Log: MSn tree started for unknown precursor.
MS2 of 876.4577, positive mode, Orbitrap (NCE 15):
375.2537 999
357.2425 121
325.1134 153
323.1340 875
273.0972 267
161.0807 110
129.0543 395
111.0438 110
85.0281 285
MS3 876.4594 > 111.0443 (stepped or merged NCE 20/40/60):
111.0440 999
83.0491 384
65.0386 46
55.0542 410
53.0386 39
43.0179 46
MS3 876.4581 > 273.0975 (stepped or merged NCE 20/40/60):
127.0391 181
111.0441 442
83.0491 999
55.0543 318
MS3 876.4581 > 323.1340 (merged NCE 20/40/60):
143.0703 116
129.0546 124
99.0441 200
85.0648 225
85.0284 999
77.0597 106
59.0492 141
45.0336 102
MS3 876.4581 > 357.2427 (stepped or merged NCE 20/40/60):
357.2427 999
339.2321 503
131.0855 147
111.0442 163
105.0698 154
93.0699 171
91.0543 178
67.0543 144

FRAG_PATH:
C42H70NO18+ -(C36H63NO16)-> C6H7O2+
C42H70NO18+ -(C30H53NO11)-> C12H17O7+
C42H70NO18+ -(C29H47NO9)-> C13H23O9+
C42H70NO18+ -(C19H37NO15)-> C23H33O3+
What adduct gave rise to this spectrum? [M+NH4]+
Suggest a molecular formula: C42H66O18
Structure, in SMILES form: COC1C(O)C(OC2CCC3(C)C(CCC4C3CCC3(C)C(C5=CC(=O)OC5)CCC43O)C2)OC(C)C1OC1OC(COC2OC(CO)C(O)C(O)C2O)C(O)C(O)C1O
So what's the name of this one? Thevetin B
In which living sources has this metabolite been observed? Thevetia peruviana, Thevetia neriifolia, Cerbera manghas, among others
